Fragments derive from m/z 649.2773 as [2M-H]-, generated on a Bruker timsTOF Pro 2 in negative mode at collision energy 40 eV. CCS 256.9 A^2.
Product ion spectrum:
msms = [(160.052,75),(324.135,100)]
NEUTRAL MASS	325.1426
FORMULA	C18H19N3O3
FRAGMENTS	324.135 C18H18N3O3-; 160.052 C8H6N3O-
GROUPS	methoxy; benzene ring; pyrimidine
SMILES	COc1ccc(CCNc2nc3ccccc3c(=O)[nH]2)cc1OC
